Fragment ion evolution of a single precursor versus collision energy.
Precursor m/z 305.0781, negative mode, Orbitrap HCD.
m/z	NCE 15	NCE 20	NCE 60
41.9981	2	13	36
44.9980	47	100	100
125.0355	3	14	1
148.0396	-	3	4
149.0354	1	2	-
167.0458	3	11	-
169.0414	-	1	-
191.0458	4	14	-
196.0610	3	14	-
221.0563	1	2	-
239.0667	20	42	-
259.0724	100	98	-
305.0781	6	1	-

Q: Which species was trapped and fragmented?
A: [M+HCOO]-
Q: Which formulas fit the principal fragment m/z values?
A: 259.0724 C10H12FN2O5-, 239.0667 C10H11N2O5-, 196.0610 C9H10NO4-, 191.0458 C9H7N2O3-, 167.0458 C7H7N2O3-, 125.0355 C5H5N2O2-, 41.9981 CNO-
Q: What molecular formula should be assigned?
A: C10H13FN2O5
Q: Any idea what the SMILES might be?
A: Cc1cn(C2OC(CO)C(O)C2F)c(=O)[nH]c1=O
Q: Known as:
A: Clevudine
